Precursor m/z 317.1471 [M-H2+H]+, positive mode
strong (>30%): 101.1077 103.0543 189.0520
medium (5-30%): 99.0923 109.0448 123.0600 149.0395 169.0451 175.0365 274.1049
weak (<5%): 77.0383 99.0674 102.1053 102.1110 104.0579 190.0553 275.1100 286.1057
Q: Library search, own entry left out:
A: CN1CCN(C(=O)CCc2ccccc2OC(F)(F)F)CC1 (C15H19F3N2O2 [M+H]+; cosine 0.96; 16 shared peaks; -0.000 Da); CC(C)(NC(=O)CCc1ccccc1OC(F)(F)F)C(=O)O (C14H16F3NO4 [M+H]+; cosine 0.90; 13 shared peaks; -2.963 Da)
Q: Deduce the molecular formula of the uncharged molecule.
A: C18H20F2N2O
Q: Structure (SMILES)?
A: CN(C)C(=O)CC(NCc1cc(F)cc(F)c1)c1ccccc1
Q: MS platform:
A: Bruker timsTOF Pro 2
Q: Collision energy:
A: 40 eV
Q: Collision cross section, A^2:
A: 165.2
